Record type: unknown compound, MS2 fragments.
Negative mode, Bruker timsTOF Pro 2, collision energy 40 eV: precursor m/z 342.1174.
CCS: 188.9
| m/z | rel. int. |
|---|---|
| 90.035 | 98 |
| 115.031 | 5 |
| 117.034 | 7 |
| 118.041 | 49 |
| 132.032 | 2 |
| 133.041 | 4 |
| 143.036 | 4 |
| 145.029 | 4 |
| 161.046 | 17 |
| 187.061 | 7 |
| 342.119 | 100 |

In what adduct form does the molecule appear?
[M-H]-
Exact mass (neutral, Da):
343.1245
Which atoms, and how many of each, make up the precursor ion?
C17H14F2N5O-
Which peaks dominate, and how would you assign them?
161.046 C7H5N4O-, 118.041 C6H4N3-, 90.035 C6H4N-
How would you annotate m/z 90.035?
C6H4N-
Name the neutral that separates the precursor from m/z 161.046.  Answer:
C10H9F2N
Molecular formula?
C17H15F2N5O
Compute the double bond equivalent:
12
Please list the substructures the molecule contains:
amide; aniline nitrogen; benzene ring; pyrrolidine; aryl fluoride
In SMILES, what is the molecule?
O=C(NC1CCN(c2ccc(F)cc2F)C1)c1ccc2[nH]nnc2c1
